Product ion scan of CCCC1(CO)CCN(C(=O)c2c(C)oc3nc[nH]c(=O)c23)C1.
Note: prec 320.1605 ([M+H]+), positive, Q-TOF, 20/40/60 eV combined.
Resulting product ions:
strong (>30%): 177.0303 320.1605
medium (5-30%): 80.0135 122.0245 126.1284 150.0196 195.0409
weak (<5%): 206.0569
